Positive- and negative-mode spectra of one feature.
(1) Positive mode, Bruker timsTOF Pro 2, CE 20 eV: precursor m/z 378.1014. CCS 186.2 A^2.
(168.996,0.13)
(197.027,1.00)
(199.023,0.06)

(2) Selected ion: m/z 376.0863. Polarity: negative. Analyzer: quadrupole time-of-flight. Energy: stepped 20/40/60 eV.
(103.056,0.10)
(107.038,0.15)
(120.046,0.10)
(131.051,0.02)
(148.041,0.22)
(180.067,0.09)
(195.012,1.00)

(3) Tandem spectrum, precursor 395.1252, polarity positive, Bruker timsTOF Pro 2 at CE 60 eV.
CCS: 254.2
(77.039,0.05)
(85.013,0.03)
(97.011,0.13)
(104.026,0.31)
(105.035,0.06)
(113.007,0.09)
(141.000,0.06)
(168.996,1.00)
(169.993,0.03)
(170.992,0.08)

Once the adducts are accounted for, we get 377.0941 from 378.1014 as [M+H]+, 377.0936 from 376.0863 as [M-H]-, 377.0914 from 395.1252 as [M+NH4]+.
{"formula": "C18H19NO6S", "fragments": "from the [M+H]+ precursor, 197.027 C9H9O3S+, 168.996 C7H5O3S+", "smiles": "CCS(=O)(=O)c1ccccc1C(=O)Nc1cccc(OCC(=O)OC)c1"}
